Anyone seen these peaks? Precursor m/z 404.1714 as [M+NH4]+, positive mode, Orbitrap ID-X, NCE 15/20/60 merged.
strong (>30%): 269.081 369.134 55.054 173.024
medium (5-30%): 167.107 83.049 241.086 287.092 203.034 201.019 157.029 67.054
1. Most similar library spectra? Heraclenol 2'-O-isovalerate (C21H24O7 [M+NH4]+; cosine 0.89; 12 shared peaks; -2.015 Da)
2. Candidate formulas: C21H22O7 (+2.6 ppm), C22H21ClF2N2 (+3.7 ppm), C13H27ClN4O5S (-3.9 ppm); 63 CHNOPSFCl formulas within 5 ppm
3. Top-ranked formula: C21H22O7
4. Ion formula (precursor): C21H26NO7+
5. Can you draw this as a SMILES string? CC=C(C)C(=O)OC(C)(C)C(O)COc1c2occc2cc2ccc(=O)oc12
